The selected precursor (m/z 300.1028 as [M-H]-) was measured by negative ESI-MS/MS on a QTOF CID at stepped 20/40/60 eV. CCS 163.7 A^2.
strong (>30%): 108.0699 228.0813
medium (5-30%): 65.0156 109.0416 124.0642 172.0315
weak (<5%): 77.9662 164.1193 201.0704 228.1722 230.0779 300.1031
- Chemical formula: C12H19N3O4S
- Write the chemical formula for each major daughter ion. 228.0813 C9H14N3O2S-; 172.0315 C6H8N2O2S-; 108.0699 C6H8N2-
- Which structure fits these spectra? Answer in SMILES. CC(C)c1ncc(S(=O)(=O)N(CCC(=O)O)C2CC2)[nH]1
- Name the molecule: 3-[N-cyclopropyl-2-(propan-2-yl)-1H-imidazole-4-sulfonamido]propanoic acid
